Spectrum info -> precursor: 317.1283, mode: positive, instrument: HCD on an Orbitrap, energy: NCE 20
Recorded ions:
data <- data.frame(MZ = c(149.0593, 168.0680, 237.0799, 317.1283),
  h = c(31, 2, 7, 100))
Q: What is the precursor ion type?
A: [M+H]+
Q: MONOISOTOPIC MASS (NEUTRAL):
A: 316.1212
Q: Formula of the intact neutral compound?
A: C20H16N2O2
Q: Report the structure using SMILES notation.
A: CC(=O)Oc1ccc(Cn2cnc3cc4ccccc4cc32)cc1
